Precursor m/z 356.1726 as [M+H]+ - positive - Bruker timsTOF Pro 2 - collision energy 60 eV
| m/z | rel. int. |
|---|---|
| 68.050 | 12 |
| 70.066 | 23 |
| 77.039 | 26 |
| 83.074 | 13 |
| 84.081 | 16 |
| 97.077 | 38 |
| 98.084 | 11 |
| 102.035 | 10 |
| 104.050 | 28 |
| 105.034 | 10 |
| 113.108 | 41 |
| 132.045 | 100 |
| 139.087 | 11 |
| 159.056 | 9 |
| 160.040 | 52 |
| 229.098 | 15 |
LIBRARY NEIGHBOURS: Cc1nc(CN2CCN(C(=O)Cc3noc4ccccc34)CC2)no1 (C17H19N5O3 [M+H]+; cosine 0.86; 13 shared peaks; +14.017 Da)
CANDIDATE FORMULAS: C13H24F3N5OS (-0.1 ppm), C15H22FN5O4 (-0.7 ppm), C18H21N5O3 (+2.5 ppm), C11H26FN7OS2 (+8.2 ppm), C16H20F3N5O (+9.4 ppm); 45 CHNOPSFCl formulas within 10 ppm
FORMULA: C18H21N5O3
GROUPS: amide; tertiary amine; benzene ring; piperazine
SMILES: Cc1noc(C(C)N2CCN(C(=O)Cc3noc4ccccc34)CC2)n1
